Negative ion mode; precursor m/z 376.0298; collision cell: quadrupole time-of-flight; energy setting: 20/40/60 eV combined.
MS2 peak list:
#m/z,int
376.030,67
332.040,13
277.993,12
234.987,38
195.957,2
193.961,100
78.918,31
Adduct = [M-H]-
Formula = C16H16BrN3O3
Precursor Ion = C16H15BrN3O3-
Fragments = 332.040 C15H15BrN3O-, 234.987 C10H8BrN2-, 78.918 Br-
Neutral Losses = CO2 (carbon dioxide) to 332.040
Rdbe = 10
Smiles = Cc1cc(C(=O)N2CCC(C(=O)O)C2)nn1-c1ccc(Br)cc1
